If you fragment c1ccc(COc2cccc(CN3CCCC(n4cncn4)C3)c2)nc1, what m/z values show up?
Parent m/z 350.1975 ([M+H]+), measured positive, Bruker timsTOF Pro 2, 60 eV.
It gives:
[mz=170.0973 int=999 C12H12N+, mz=198.0920 int=797 C13H12NO+, mz=92.0504 int=654 C6H6N+, mz=196.0766 int=577 C13H10NO+, mz=183.0691 int=522, mz=154.0660 int=438 C11H8N+, mz=168.0811 int=397 C12H10N+, mz=180.0808 int=335 C13H10N+, mz=155.0729 int=249 C11H9N+, mz=169.0885 int=196 C12H11N+, mz=105.0343 int=97 C7H5O+, mz=93.0584 int=91 C6H7N+, mz=91.0547 int=86 C7H7+, mz=152.0631 int=85, mz=117.0583 int=71 C8H7N+, mz=130.0673 int=60 C9H8N+, mz=78.0346 int=58 C5H4N+, mz=128.0618 int=57 C10H8+, mz=167.0732 int=56 C12H9N+, mz=143.0730 int=56 C10H9N+]
